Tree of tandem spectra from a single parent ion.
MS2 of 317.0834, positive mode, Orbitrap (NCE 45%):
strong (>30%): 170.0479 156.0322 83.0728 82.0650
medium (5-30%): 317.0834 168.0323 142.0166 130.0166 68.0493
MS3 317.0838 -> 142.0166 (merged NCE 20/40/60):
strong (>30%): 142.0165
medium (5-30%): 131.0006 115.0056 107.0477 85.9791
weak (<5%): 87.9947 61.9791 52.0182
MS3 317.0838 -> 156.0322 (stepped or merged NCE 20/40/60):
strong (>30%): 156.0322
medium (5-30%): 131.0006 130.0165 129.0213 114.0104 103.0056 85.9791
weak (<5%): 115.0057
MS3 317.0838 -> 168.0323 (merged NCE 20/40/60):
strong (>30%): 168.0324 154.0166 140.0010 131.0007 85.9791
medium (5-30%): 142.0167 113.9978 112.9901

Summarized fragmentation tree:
C12H18ClN4O2S+ -(C7H13NO2S)-> C5H5ClN3+
C12H18ClN4O2S+ -(C6H11NO2S)-> C6H7ClN3+
C12H18ClN4O2S+ -(C5H11NO2S)-> C7H7ClN3+
Q: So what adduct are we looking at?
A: [M+H]+
Q: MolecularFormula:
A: C12H17ClN4O2S
Q: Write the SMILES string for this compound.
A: O=S(=O)(C1CC1)N1CCCN(c2ncc(Cl)cn2)CC1
Q: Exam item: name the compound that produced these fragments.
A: 1-(5-chloropyrimidin-2-yl)-4-(cyclopropanesulfonyl)-1,4-diazepane
